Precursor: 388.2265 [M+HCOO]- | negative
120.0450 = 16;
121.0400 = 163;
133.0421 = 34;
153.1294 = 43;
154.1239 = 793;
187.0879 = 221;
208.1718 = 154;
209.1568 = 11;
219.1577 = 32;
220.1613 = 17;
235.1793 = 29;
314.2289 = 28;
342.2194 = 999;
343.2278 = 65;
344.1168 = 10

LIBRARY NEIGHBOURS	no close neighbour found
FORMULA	C20H29N3O2
PRECURSOR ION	C21H30N3O4-
FRAGMENTS	342.2194 C20H28N3O2-, 208.1718 C13H22NO-, 187.0879 C11H11N2O-, 154.1239 C9H16NO-, 121.0400 C6H5N2O-
NEUTRAL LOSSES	CH2O2 (formic acid from the adduct) to 342.2194
RDBE	8
SMILES	O=C(CCC1CCCCC1)NC1CCN(C(=O)c2ccncc2)CC1
NAME	3-cyclohexyl-N-[1-(pyridine-4-carbonyl)piperidin-4-yl]propanamide
INSTRUMENT	Bruker timsTOF Pro 2
COLLISION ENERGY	40 eV
CCS	201.1
